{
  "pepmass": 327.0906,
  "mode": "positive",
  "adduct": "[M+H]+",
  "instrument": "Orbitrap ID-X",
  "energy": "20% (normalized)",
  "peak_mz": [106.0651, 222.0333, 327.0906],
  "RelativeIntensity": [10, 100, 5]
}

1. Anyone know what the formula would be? C16H14N4O2S
2. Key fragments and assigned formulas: 222.0333 C9H8N3O2S+, 106.0651 C7H8N+
3. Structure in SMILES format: Cc1nc(-c2ncccn2)sc1C(=O)OC(C)c1ccncc1
